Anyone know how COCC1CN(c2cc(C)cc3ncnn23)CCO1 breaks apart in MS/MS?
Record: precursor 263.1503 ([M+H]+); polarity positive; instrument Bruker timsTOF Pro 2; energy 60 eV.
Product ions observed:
78.034	36	C5H4N+
80.050	25	C5H6N+
92.050	14
94.066	11	C6H8N+
95.061	10
105.045	62
107.061	43
119.061	12
120.056	11	C6H6N3+
121.067	21
122.072	11
132.056	77	C7H6N3+
133.065	35
134.071	23	C7H8N3+
147.079	13
161.083	100	C8H9N4+
172.074	8
173.083	20	C9H9N4+
185.082	8	C10H9N4+
